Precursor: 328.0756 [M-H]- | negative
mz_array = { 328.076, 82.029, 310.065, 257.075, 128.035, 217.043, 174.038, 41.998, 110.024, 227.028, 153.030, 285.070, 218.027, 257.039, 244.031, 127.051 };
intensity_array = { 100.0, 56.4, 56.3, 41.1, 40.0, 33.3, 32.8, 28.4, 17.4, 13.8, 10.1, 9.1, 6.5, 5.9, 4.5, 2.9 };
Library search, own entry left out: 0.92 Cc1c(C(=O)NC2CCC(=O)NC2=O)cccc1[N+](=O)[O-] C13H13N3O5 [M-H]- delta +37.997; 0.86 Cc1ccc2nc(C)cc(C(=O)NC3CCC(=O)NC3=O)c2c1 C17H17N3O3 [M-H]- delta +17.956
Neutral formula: C16H15N3O3S
Which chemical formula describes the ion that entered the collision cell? C16H14N3O3S-
Parent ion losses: H2O (water) to 310.065
Structural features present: amide; imide; pyridine; thiophene
Structure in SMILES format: Cc1nc(-c2cccs2)ccc1C(=O)NC1CCC(=O)NC1=O
Identified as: N-(2,6-dioxopiperidin-3-yl)-2-methyl-6-(thiophen-2-yl)pyridine-3-carboxamide
Instrument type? Orbitrap ID-X
Energy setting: NCE 30%
